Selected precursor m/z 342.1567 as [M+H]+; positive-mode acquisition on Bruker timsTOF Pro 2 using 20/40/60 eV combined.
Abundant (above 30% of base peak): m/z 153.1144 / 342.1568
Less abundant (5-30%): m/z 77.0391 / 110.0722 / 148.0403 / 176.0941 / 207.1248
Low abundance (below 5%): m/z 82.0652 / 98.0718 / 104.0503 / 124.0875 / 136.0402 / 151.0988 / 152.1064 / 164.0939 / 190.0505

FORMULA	C17H19N5O3
SMILES	CCc1nnc2n1CCN(C(=O)CCn1c(=O)oc3ccccc31)C2
